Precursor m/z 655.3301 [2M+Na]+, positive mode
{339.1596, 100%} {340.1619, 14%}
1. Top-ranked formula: C17H21FN4O
2. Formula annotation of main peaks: 339.1596 C17H21FN4NaO+
3. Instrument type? Bruker timsTOF Pro 2
4. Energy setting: 60 eV
5. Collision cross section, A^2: 249.7
